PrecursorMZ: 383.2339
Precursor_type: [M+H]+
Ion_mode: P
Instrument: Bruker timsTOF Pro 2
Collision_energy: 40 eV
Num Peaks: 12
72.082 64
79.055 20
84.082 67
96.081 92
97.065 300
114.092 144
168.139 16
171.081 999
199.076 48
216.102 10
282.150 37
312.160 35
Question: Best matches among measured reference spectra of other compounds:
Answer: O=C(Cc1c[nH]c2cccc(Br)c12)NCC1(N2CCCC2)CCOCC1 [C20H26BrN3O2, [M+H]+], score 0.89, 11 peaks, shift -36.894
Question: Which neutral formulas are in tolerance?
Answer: C23H30N2O3 (+2.6 ppm), C13H28F6N6 (-3.5 ppm), C21H27FN6 (-3.9 ppm), C23H30F4 (-4.6 ppm), C12H30N8O6 (-5.8 ppm); 46 CHNOPSFCl formulas within 10 ppm
Question: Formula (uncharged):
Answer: C23H30N2O3
Question: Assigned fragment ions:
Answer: 171.081 C12H11O+, 114.092 C6H12NO+, 97.065 C6H9O+, 96.081 C6H10N+, 84.082 C5H10N+
Question: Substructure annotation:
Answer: amide, methoxy, tertiary amine, benzene ring, pyrrolidine
Question: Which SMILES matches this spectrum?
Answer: COc1ccc2cccc(CC(=O)NCC3(N4CCCC4)CCOCC3)c2c1
